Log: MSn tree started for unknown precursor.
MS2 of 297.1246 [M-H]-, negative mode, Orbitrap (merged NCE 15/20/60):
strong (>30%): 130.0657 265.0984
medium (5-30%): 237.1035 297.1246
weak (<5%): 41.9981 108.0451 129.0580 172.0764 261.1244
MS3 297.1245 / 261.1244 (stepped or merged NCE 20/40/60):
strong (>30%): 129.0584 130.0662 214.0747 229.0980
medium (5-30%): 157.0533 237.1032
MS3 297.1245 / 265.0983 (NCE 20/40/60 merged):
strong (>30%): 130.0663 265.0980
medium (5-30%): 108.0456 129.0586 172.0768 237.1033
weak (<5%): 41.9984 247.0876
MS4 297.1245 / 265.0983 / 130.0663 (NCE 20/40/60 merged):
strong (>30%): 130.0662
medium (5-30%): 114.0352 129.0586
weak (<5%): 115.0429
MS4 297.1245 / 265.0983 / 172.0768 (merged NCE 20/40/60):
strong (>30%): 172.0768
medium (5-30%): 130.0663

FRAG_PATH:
C17H17N2O3-, minus C3 gives C14H17N2O3-
C17H17N2O3-, minus CH4O gives C16H13N2O2-, minus C7H5NO2 gives C9H8N-
C17H17N2O3-, minus CH4O gives C16H13N2O2-, minus C5H3NO gives C11H10NO-
1. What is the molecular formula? C17H18N2O3
2. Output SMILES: c1ccc2cc(C(=O)NC(COC)c3ccco3)[nH]c2c1C
